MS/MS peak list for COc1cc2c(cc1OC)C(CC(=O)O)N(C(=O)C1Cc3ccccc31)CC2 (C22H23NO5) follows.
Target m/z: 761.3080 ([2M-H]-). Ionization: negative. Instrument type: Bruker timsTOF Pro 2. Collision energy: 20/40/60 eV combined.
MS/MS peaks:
146.0613 <3%> 250.1096 <33%> 336.1626 <11%> 380.1524 <100%>
CCS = 273.7
